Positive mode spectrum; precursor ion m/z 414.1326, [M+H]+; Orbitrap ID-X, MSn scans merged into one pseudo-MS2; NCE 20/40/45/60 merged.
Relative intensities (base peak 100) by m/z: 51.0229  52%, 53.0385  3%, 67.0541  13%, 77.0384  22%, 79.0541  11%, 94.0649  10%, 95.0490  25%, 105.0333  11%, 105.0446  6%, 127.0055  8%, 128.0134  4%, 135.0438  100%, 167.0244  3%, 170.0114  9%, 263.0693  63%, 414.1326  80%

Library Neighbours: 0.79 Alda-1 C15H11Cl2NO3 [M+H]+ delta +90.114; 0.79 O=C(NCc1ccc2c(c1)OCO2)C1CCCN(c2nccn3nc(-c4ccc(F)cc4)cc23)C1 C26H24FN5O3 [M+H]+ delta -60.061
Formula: C20H20ClN5O3
Fragments: 263.0693 C12H12ClN4O+, 135.0438 C8H7O2+, 105.0333 C7H5O+, 95.0490 C6H7O+, 79.0541 C6H7+, 77.0384 C6H5+, 67.0541 C5H7+, 51.0229 C4H3+
Rdbe: 13
Smiles: O=C(NCc1ccc2c(c1)OCO2)C1CCCN(c2nnc3c(Cl)cccn23)C1
Name: N-[(2H-1,3-BENZODIOXOL-5-YL)METHYL]-1-{8-CHLORO-[1,2,4]TRIAZOLO[4,3-A]PYRIDIN-3-YL}PIPERIDINE-3-CARBOXAMIDE
